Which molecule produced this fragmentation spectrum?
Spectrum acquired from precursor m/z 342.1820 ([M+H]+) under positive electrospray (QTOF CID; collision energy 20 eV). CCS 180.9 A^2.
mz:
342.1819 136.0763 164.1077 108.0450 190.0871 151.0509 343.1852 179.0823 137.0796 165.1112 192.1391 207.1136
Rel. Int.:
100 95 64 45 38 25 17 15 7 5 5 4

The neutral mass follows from [M+H]+ as 342.1820 - 1.0073 = 341.1747 Da.
A 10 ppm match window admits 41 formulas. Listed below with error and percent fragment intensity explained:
C16H24FN3O4 -1.1 ppm, 92%
C19H23N3O3 +2.3 ppm, 92%
C16H27N3O3S -7.6 ppm, 92%
Candidate C19H23N3O3 preferred (+2.3 ppm, RDBE 10); candidates such as C16H24FN3O4 achieve the same coverage only with more heteroatom kinds.
With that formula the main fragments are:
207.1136 C11H15N2O2+, loss of C8H9NO
190.0871 C11H12NO2+, loss of C8H12N2O
179.0823 C9H11N2O2+, loss of C10H13NO
164.1077 C10H14NO+, loss of C9H10N2O2
151.0509 C7H7N2O2+, loss of C12H17NO
136.0763 C8H10NO+, loss of C11H14N2O2
108.0450 C6H6NO+, loss of C13H18N2O2
So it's c1ccccc1C1COCCN1C(=O)NCc1cccnc1OCC, which fits C19H23N3O3.
